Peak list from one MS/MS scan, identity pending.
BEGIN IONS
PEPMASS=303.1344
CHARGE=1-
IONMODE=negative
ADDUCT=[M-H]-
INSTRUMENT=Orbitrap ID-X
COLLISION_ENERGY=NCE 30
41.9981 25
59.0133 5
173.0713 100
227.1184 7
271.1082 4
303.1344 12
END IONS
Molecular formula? C16H20N2O4
Annotated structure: COCC(C)(CC(=O)O)NC(=O)c1cccc2c1ccn2C
